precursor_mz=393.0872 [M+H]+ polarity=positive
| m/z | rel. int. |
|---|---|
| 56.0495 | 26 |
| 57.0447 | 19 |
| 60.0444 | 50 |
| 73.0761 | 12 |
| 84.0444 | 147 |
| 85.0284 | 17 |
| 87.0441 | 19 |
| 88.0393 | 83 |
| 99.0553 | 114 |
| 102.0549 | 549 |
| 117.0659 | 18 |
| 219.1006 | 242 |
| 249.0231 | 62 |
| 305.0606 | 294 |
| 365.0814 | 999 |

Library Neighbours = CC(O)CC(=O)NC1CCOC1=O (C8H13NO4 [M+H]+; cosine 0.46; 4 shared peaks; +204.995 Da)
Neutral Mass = 392.0800
Candidate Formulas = C16H14ClFN6O3 (-0.2 ppm), C17H26ClO2PS2 (-0.3 ppm), C16H13F5N2O4 (+1.0 ppm), C12H18ClF4N4O2P (+1.8 ppm); 105 CHNOPSFCl formulas within 5 ppm
Formula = C16H14ClFN6O3
Precursor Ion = C16H15ClFN6O3+
Class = Azoles / Tetrazoles
Smiles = NC(CC(=O)O)Cn1nnc(-c2ccc(Oc3ncc(Cl)cc3F)cc2)n1
Instrument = Orbitrap ID-X
Collision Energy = 20% (normalized)
